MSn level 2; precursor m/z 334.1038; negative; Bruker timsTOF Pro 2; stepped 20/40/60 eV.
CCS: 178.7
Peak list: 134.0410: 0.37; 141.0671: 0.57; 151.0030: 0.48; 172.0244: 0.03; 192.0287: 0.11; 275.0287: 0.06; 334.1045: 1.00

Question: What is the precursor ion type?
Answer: [M-H]-
Question: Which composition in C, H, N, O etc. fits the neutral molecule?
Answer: C16H18FN3O2S
Question: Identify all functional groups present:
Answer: amide; benzene ring; thiazole; aryl fluoride
Question: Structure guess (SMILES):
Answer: CC(C)NC(=O)CNC(=O)c1csc(Cc2ccccc2F)n1
